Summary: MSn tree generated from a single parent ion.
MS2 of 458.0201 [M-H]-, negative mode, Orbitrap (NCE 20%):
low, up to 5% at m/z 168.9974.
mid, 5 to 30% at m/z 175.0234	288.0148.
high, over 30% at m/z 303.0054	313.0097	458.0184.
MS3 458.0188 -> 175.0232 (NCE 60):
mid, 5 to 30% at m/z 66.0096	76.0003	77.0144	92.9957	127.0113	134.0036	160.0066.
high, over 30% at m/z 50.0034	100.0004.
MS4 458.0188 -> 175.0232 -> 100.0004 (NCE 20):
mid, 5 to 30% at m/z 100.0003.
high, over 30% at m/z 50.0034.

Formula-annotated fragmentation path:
C18H10Cl2F4N5O- -(C13H8Cl2FNO)-> C5H2F3N4- -(CH2FN3)-> C4F2N-
Formula: C18H11Cl2F4N5O
Smiles: O=C(NC(=Nc1cc(C(F)(F)F)[nH]n1)Nc1cc(F)cc(Cl)c1)c1cccc(Cl)c1
Name: Parimifasor
